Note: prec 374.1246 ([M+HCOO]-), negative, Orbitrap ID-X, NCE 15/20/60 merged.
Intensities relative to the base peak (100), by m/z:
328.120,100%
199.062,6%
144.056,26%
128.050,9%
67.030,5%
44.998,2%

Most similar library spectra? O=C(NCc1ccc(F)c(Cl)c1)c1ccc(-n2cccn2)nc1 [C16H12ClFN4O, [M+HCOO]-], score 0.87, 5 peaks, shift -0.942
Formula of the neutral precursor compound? C19H15N5O
For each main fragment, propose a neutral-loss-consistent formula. 328.120 C19H14N5O-, 144.056 C8H6N3-, 128.050 C9H6N-
Substructures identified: amide; benzene ring; pyridine; imidazole
Connectivity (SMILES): O=C(NCc1ccnc(-n2ccnc2)c1)c1cncc2ccccc12
